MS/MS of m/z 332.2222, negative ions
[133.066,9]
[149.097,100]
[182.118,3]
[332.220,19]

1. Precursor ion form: [M-H]-
2. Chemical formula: C20H31NO3
3. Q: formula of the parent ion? C20H30NO3-
4. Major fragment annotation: 149.097 C10H13O-; 133.066 C9H9O-
5. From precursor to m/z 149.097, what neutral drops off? C10H17NO2
6. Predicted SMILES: C1CCN(CCOc2ccc(C(C)C)c(C)c2)CCC1CC(=O)O
7. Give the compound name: 2-(1-{2-[3-methyl-4-(propan-2-yl)phenoxy]ethyl}azepan-4-yl)acetic acid
8. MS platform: Bruker timsTOF Pro 2
9. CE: 40 eV
10. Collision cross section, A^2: 188.9
